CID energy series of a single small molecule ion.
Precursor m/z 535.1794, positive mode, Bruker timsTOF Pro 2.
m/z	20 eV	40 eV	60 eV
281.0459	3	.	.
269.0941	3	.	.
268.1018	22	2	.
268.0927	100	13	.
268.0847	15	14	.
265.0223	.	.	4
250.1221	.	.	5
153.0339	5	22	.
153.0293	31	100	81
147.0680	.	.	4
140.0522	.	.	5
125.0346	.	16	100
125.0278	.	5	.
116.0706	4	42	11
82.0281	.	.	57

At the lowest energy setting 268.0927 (C11H14N3O5+) is the base peak; at the highest, 125.0346 (C5H5N2O2+) is.
Adduct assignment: [2M+H]+
Molecular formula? C11H13N3O5
SMILES: O=C(O)CN(C(=O)Cn1ccc(=O)[nH]c1=O)C1CC1
